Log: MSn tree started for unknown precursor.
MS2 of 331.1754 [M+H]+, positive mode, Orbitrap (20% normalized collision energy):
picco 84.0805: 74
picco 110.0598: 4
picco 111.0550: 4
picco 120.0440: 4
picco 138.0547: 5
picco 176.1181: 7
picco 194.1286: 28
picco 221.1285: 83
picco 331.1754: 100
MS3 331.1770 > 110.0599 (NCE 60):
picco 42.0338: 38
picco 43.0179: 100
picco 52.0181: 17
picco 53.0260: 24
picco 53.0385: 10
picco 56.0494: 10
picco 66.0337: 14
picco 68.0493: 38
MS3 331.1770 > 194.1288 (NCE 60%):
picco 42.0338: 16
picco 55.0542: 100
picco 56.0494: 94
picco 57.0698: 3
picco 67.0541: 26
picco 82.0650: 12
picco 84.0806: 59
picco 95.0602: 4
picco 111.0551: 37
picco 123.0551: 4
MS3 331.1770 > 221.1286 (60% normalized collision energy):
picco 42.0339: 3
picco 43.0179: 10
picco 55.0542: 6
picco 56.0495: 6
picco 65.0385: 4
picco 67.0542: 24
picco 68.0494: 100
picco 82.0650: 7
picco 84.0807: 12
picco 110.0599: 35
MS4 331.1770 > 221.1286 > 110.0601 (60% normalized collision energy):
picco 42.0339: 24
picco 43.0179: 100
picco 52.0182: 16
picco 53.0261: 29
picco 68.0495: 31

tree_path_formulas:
C17H23N4O3+ -(C11H15N3O2)-> C6H8NO+
C17H23N4O3+ -(C7H7NO2)-> C10H16N3O+
C17H23N4O3+ -(C5H6N2O)-> C12H17N2O2+ -(C6H9NO)-> C6H8NO+
FORMULA: C17H22N4O3
NAME: 2-(3,5-dimethyl-1,2-oxazol-4-yl)-1-(3-{[(6-methylpyridazin-3-yl)oxy]methyl}pyrrolidin-1-yl)ethan-1-one
SMILES: Cc1ccc(OCC2CCN(C(=O)Cc3c(C)noc3C)C2)nn1
